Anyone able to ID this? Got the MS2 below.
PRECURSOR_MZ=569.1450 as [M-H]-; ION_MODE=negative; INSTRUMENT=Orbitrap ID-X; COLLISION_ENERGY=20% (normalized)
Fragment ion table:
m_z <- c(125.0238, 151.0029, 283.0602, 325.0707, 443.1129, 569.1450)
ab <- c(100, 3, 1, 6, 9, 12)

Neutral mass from [M-H]-: 569.1450 + 1.0073 = 570.1523 Da.
Against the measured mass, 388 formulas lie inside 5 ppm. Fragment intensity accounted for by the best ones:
C19H27N10O7PS 0.0 ppm, 100%
C22H24F2N6O10 +0.1 ppm, 100%
C30H28F2O7S -0.2 ppm, 100%
C26H19FN10O5 -0.2 ppm, 100%
C32H26O10 -0.6 ppm, 100%
Parsimony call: C32H26O10 (-0.6 ppm, RDBE 20) beats C22H24F2N6O10, which covers the fragments equally but needs more heteroatom kinds.
Top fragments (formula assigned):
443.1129 C26H19O7-, loss of C6H6O3
325.0707 C18H13O6-, loss of C14H12O4
125.0238 C6H5O3-, loss of C26H20O7
Final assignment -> (-)-CHAMAEJASMENIN B, C32H26O10, COc1ccc(C2Oc3cc(O)cc(O)c3C(=O)C2C2C(=O)c3c(O)cc(O)cc3OC2c2ccc(OC)cc2)cc1
What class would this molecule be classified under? Biflavonoids and polyflavonoids
